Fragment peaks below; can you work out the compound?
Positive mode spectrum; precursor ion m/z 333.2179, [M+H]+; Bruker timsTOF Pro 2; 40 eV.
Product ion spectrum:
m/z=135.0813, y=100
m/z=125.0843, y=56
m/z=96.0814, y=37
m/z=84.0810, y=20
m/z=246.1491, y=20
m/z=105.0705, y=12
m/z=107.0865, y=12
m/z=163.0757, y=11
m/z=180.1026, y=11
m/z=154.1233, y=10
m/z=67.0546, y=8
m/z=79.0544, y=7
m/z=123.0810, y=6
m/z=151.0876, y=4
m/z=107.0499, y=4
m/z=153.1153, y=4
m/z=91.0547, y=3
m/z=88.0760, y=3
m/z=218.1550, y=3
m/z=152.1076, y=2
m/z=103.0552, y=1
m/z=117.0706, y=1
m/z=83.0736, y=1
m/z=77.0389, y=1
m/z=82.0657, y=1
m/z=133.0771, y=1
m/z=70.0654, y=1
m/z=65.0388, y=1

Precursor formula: C19H29N2O3+
What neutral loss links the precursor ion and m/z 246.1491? C4H9NO
Q: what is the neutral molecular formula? C19H28N2O3
Proposed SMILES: CCc1ccc(OCC(=O)NC2CCCC2N2CCC(O)C2)cc1
